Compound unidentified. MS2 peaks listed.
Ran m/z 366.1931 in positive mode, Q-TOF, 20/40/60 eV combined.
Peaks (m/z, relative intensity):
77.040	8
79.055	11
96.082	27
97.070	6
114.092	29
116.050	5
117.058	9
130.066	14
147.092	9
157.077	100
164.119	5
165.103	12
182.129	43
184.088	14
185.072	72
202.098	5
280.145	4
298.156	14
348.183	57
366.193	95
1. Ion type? [M+H]+
2. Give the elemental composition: C20H23N5O2
3. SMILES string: O=C(Cc1ccn(-c2ccccc2)n1)NC1CC(Cn2cccn2)CC1O
